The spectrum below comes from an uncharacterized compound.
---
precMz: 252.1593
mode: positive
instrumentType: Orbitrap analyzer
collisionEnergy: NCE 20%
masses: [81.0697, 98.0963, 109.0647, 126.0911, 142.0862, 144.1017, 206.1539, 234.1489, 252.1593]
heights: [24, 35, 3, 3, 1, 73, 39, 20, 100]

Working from [M+H]+: M = 252.1593 - 1.0073 = 251.1520 Da.
Candidates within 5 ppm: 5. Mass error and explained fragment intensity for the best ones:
C14H21NO3 -0.5 ppm, 100%
C7H21N7OS -3.2 ppm, 41%
C8H22N5O2P +3.6 ppm, 69%
Fragments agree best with C14H21NO3, which has 5 rings plus double bonds and a -0.5 ppm error.
The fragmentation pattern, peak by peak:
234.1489 C14H20NO2+, loss of water (H2O)
206.1539 C13H20NO+, loss of formic acid (or H2O + CO) (CH2O2)
144.1017 C7H14NO2+, loss of C7H8O
98.0963 C6H12N+, loss of C8H10O3
81.0697 C6H9+, loss of C8H13NO3
Fragments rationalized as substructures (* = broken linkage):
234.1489 *C(=O)C1(C)CCCN(C(=O)C2CC=CCC2)C1
206.1539 *C1(C)CCCN(C(=O)C2CC=CCC2)C1
144.1017 *N1CCCC(C)(C(=O)O)C1
98.0963 *N1CCCC(*)(C)C1
Assigned: 1-(cyclohex-3-ene-1-carbonyl)-3-methylpiperidine-3-carboxylic acid / C14H21NO3 / CC1(C(=O)O)CCCN(C(=O)C2CC=CCC2)C1
